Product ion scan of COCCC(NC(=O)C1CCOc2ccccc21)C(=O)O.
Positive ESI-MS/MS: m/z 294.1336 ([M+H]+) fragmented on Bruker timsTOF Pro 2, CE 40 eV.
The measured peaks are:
77.0400 : 3 "C6H5+", 79.0552 : 4 "C6H7+", 88.0768 : 6 "C4H10NO+", 103.0553 : 4 "C8H7+", 105.0709 : 55 "C8H9+", 131.0498 : 3 "C9H7O+", 133.0658 : 100 "C9H9O+", 161.0600 : 3 "C10H9O2+"
CCS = 164.0
